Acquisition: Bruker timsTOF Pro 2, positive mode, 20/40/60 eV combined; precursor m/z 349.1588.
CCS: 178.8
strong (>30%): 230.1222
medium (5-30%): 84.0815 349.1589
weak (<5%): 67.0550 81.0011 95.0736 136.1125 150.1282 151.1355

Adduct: [M+H]+
Neutral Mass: 348.1508
Precursor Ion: C18H25N2O3S+
Fragments: 230.1222 C11H20NO2S+; 136.1125 C9H14N+; 84.0815 C5H10N+
Diagnostic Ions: 84.0815 = tetrahydropyridinium (piperidine type)
Formula: C18H24N2O3S
Rdbe: 8
Groups: sulfone, tertiary amine, benzene ring, piperidine
Smiles: CS(=O)(=O)CC1(CN2CCCCC2c2nc3ccccc3o2)CC1
